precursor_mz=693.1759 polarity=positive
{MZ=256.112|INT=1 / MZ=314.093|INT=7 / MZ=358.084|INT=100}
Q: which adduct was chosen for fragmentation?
[2M+Na]+
Uncharged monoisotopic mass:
335.0940
Molecular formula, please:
C15H17N3O4S
MS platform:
Bruker timsTOF Pro 2
CE:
40 eV
Collision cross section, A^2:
237.1
